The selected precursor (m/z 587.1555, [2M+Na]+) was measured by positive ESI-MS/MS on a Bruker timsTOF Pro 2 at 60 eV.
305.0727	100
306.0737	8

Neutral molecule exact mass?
282.0827
Which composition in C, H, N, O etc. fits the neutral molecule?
C16H14N2OS
